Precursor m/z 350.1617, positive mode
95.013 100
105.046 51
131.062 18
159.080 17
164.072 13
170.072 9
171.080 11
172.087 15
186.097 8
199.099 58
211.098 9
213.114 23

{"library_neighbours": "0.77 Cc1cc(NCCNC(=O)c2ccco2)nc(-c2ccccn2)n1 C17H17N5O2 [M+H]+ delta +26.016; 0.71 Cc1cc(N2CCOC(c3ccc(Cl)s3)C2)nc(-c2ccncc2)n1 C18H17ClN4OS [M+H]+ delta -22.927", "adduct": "[M+H]+", "candidate_formulas": "C19H19N5O2 (+1.6 ppm), C18H23NO6 (+5.4 ppm), C12H24FN7S2 (+7.3 ppm), C12H24N5O5P (+8.4 ppm), C8H25ClFN9OS (-8.9 ppm); 55 CHNOPSFCl formulas within 10 ppm", "formula": "C19H19N5O2", "smiles": "Cc1cc(N2CCN(C(=O)c3ccco3)CC2)nc(-c2ccncc2)n1", "instrument": "Bruker timsTOF Pro 2", "collision_energy": "60 eV", "ccs": "192.7"}
